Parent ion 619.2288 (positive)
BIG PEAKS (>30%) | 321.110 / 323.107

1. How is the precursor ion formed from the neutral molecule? [2M+Na]+
2. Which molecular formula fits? C13H19ClN4O2
3. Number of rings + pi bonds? 6
4. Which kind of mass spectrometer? Bruker timsTOF Pro 2
5. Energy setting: 20 eV
6. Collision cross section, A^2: 249.4
